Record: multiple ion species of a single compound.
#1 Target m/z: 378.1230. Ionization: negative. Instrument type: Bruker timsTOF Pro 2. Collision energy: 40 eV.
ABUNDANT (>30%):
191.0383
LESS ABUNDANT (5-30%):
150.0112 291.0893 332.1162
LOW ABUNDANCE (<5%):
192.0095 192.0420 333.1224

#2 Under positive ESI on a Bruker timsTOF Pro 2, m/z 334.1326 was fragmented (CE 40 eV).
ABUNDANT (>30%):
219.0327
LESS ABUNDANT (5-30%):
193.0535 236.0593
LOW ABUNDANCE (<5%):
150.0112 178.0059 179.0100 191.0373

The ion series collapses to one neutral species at 333.1248 from 378.1230 as [M+HCOO]-, 333.1253 from 334.1326 as [M+H]+.
What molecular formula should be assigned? C17H20ClN3O2
What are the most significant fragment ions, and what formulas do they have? from the [M+H]+ precursor, 236.0593 C11H11ClN3O+; 219.0327 C11H8ClN2O+; 193.0535 C10H10ClN2+
Chemical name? 1-(4-chlorophenyl)-3-methyl-N-(4-methyloxan-4-yl)-1H-pyrazole-4-carboxamide
Give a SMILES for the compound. Cc1nn(-c2ccc(Cl)cc2)cc1C(=O)NC1(C)CCOCC1
